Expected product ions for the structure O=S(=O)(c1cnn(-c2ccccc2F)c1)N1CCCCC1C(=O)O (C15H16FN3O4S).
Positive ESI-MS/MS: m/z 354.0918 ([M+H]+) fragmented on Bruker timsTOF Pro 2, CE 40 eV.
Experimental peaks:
| m/z | rel. int. | ion |
|---|---|---|
| 225.0130 | 100 | C9H6FN2O2S+ |
| 122.0402 | 61 |  |
| 161.0516 | 44 | C9H6FN2+ |
| 84.0807 | 40 | C5H10N+ |
| 162.0578 | 27 |  |
| 133.0448 | 19 |  |
| 163.0659 | 17 | C9H8FN2+ |
| 164.0383 | 14 | C5H10NO3S+ |
Ion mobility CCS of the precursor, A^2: 178.8
